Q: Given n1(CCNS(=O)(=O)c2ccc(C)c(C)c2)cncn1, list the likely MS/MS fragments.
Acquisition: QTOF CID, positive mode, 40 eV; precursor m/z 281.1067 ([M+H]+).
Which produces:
70.0401	8	C2H4N3+
77.0388	9	C6H5+
79.0547	13
103.0551	8	C8H7+
105.0707	100	C8H9+
133.0774	3
169.0324	4	C8H9O2S+
